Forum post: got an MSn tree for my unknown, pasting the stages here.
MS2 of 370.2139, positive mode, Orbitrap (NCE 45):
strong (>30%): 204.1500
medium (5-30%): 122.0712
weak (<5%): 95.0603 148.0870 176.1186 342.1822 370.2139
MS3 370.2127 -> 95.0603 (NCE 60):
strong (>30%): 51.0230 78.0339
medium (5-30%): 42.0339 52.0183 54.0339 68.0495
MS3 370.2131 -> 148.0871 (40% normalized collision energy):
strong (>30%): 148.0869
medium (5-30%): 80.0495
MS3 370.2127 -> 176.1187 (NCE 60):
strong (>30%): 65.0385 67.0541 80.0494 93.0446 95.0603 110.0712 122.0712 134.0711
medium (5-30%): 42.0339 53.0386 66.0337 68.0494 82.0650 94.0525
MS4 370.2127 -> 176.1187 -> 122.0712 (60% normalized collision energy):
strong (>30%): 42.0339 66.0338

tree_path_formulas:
C21H28N3O3+ -(C16H21NO3)-> C5H7N2+
C21H28N3O3+ -(C13H18O3)-> C8H10N3+
C21H28N3O3+ -(C11H14O3)-> C10H14N3+ -(C4H6)-> C6H8N3+
adduct	[M+H]+
formula	C21H27N3O3
class	Benzene and substituted derivatives / Benzoic acids and derivatives
smiles	CCOC(=O)c1ccc(OCCC2CCN(c3ccc(C)nn3)CC2)cc1
name	Pirodavir
